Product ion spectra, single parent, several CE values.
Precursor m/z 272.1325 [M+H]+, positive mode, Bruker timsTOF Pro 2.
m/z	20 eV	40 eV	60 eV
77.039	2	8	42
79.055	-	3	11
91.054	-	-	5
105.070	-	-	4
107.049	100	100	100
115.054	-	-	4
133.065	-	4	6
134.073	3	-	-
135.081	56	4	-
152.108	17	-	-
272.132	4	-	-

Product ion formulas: 152.108 C9H14NO+; 135.081 C9H11O+; 107.049 C7H7O+; 79.055 C6H7+; 77.039 C6H5+. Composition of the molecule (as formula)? C13H21NO3S. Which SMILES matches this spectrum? CCCCS(=O)(=O)NCCCc1ccc(O)cc1.
